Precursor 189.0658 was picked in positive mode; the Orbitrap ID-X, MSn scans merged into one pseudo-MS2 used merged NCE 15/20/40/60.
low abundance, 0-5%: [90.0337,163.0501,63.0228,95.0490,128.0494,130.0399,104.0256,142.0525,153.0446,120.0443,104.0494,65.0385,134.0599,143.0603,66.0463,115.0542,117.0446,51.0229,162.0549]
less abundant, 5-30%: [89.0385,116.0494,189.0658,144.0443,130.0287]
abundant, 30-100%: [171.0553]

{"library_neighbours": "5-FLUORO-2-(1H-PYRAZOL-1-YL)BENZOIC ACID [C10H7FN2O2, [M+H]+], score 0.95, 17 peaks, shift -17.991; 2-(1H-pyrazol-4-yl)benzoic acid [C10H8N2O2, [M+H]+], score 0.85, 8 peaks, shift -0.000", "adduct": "[M+H]+", "formula": "C10H8N2O2", "fragments": "171.0553 C10H7N2O+; 95.0490 C6H7O+; 89.0385 C7H5+", "neutral_losses": "H2O (water) to 171.0553", "smiles": "O=C(O)c1ccccc1-n1cccn1", "name": "2-(1H-pyrazol-1-yl)benzoic acid"}
